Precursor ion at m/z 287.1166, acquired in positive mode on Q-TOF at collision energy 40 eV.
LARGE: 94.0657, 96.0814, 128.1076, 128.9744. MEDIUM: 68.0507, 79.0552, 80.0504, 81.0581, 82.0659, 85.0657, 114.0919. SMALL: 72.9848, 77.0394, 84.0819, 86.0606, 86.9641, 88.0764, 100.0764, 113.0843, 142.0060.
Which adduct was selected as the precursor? [M+H]+. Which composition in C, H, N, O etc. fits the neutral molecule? C13H19ClN2O3. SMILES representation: COC1CC(CN(C)C(=O)c2ccoc2Cl)N(C)C1.
